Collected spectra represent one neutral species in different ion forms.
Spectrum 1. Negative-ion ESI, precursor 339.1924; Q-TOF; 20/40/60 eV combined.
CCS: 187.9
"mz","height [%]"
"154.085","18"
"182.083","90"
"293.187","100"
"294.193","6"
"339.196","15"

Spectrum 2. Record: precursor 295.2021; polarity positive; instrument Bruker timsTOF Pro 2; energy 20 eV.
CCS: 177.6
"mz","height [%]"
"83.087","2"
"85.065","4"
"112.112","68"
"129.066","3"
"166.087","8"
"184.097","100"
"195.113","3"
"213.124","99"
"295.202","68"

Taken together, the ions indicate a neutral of 294.1942 from 339.1924 as [M+HCOO]-, 294.1948 from 295.2021 as [M+H]+.
What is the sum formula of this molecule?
C16H26N2O3
Write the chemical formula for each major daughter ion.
from the [M+HCOO]- precursor, 293.187 C16H25N2O3-, 182.083 C9H12NO3-
Top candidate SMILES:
C1CCCCC1N1CC(C(=O)NCC2CCCO2)CC1=O
